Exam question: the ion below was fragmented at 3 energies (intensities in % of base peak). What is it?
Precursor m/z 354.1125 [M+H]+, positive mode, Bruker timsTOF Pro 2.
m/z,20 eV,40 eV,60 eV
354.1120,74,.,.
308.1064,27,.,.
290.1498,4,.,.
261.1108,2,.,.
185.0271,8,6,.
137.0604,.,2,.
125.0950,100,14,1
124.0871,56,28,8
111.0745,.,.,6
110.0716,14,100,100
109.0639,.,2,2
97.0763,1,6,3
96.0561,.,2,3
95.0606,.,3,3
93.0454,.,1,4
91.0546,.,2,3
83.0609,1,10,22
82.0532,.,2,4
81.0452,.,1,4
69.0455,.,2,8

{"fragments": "308.1064 C14H18N3O3S+, 124.0871 C6H10N3+, 110.0716 C5H8N3+, 83.0609 C4H7N2+", "formula": "C15H19N3O5S", "name": "2-{3-[ethyl(1-methyl-1H-pyrazol-4-yl)sulfamoyl]-4-methoxyphenyl}acetic acid", "smiles": "CCN(c1cnn(C)c1)S(=O)(=O)c1cc(CC(=O)O)ccc1OC"}
